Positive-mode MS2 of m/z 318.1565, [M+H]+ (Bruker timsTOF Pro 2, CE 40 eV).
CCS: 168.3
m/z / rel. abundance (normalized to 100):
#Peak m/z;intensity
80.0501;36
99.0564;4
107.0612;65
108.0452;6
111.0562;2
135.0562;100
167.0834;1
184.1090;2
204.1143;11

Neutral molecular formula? C15H19N5O3
What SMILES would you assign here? c1(OC2COCC2NC(=O)c2c[nH]nc2C2CC2)cnn(C)c1
